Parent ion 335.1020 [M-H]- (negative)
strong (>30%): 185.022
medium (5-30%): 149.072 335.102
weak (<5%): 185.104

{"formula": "C17H15F3N2O2", "fragments": "185.022 C9H4F3O-, 149.072 C8H9N2O-", "smiles": "CC1CN(C(=O)Cc2ccc(C(F)(F)F)cc2)c2cccnc2O1", "name": "1-{3-methyl-1H,2H,3H-pyrido[2,3-b][1,4]oxazin-1-yl}-2-[4-(trifluoromethyl)phenyl]ethan-1-one", "instrument": "Bruker timsTOF Pro 2", "collision_energy": "20 eV", "ccs": "177.1"}
